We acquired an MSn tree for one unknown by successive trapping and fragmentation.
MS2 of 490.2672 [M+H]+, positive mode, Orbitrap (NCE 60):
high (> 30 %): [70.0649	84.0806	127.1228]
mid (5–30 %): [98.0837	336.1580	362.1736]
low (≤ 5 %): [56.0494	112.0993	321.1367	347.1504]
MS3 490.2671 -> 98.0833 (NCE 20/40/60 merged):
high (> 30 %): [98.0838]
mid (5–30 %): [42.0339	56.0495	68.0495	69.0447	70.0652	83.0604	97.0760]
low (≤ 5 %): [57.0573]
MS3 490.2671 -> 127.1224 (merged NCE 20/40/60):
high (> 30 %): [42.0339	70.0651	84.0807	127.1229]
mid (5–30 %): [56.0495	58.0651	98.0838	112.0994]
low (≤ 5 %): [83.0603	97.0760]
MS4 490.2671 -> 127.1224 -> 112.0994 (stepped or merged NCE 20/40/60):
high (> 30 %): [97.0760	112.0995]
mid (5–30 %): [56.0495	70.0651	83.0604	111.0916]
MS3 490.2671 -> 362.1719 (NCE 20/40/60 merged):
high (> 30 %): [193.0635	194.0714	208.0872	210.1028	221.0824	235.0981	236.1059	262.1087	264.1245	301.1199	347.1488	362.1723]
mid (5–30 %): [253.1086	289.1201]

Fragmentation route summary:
C25H32N9O2+ -(C20H22N7O2)-> C5H10N2+
C25H32N9O2+ -(C18H17N7O2)-> C7H15N2+ -(CH3)-> C6H12N2+
C25H32N9O2+ -(C6H12N2O)-> C19H20N7O+
{"formula": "C25H31N9O2", "smiles": "COc1nn(C)cc1Nc1nccc(-c2c[nH]c3c(NC(=O)C(C)N4CCN(C)CC4)cccc23)n1", "name": "golidocitinib"}
